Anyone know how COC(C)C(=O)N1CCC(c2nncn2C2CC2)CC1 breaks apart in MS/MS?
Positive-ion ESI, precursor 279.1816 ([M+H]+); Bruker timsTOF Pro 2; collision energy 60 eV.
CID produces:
+++ above 30% of base peak: 82.065 [C5H8N+] 96.056 [C4H6N3+] 136.088 [C7H10N3+] 110.097 [C7H12N+] | ++ 5-30%: 151.099 [C7H11N4+] 110.072 [C5H8N3+] 122.072 [C6H8N3+] 137.083 80.050 [C5H6N+] 67.042 [C4H5N+] 176.120 [C10H14N3+] 108.081 [C7H10N+] 70.040 [C2H4N3+] 107.049 [C7H7O+] 95.073 [C6H9N+] 97.064 [C6H9O+] 120.056 [C6H6N3+] | + below 5%: 68.050 [C4H6N+] 109.062 108.057 [C5H6N3+]
CCS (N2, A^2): 160.3
